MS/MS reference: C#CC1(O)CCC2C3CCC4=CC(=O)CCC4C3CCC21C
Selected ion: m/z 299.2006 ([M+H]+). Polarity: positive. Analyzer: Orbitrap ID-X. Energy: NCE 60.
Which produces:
79.054 29 C6H7+
81.069 22 C6H9+
83.049 30 C5H7O+
91.054 39 C7H7+
95.049 15 C6H7O+
105.069 20 C8H9+
109.064 42 C7H9O+
135.044 17
212.118 100 C15H16O+
